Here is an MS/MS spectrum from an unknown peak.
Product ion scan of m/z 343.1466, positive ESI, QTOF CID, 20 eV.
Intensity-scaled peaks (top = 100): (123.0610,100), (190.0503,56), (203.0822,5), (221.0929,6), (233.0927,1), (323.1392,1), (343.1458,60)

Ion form [M+H]+; neutral M computed as 343.1466 - 1.0073 = 342.1393.
Of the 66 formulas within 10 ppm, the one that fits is C19H19FN2O3 (+4.0 ppm, RDBE 11).
So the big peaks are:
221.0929 C11H13N2O3+, loss of C8H7F
190.0503 C10H8NO3+, loss of C9H12FN
123.0610 C8H8F+, loss of C11H12N2O3
Each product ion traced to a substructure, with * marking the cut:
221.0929 *N(C)C(=O)c1ccc2c(c1)C(=O)NCCO2
190.0503 *C(=O)c1ccc2c(c1)C(=O)NCCO2
123.0610 *Cc1ccc(F)cc1C
Verdict: N-[(4-fluoro-2-methylphenyl)methyl]-N-methyl-5-oxo-2,3,4,5-tetrahydro-1,4-benzoxazepine-7-carboxamide, formula C19H19FN2O3, SMILES Cc1cc(F)ccc1CN(C)C(=O)c1ccc2c(c1)C(=O)NCCO2.
